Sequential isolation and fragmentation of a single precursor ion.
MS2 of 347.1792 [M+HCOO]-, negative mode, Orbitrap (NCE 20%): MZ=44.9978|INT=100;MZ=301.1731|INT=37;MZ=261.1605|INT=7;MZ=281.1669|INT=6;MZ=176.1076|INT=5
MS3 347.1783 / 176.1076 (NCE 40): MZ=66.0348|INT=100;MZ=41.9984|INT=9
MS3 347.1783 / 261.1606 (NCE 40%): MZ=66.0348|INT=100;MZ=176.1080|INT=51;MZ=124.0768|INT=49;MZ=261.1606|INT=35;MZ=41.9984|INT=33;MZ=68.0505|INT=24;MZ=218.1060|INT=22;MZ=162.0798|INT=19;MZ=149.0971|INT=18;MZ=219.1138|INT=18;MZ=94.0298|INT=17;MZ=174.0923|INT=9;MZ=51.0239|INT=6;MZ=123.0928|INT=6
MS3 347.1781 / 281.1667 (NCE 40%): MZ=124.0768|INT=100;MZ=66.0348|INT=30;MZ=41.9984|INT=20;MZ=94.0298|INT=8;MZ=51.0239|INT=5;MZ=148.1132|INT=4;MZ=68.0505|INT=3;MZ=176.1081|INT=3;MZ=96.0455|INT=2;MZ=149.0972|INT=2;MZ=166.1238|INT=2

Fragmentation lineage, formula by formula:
C16H25F2N2O4-, minus C5H11F2NO3 gives C11H14NO-
C16H25F2N2O4-, minus CH4F2O2 gives C15H21N2O2-
C16H25F2N2O4-, minus CH3FO2 gives C15H22FN2O2-
Give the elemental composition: C15H24F2N2O2. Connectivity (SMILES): CC(C)NC(=O)C1CCCC(NC(=O)C2C(C)C2(F)F)C1.
